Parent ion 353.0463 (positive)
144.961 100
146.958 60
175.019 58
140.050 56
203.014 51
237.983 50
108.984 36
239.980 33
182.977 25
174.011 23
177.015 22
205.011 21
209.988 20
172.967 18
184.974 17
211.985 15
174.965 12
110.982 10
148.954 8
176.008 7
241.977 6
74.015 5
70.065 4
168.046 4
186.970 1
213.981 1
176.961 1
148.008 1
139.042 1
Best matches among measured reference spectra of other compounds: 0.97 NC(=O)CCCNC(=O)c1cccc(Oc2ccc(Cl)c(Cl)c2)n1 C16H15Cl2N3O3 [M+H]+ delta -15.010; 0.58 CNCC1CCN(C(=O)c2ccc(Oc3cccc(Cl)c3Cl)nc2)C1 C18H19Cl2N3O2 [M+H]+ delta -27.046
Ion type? [M+H]+
Possible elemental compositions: C8H12ClF3N4O6 (-2.1 ppm), C16H14Cl2N2O3 (+2.5 ppm), C12H12N6O3S2 (-6.3 ppm); 153 CHNOPSFCl formulas within 10 ppm
Which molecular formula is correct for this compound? C16H14Cl2N2O3
Which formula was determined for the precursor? C16H15Cl2N2O3+
Do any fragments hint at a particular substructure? 70.065 = pyrrolinium (proline/pyrrolidine immonium)
Enter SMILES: c1(Oc2ccc(Cl)c(Cl)c2)cccc(C(=O)N2CCC(O)C2)n1
Instrument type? Bruker timsTOF Pro 2
Collision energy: 60 eV
CCS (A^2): 181.5
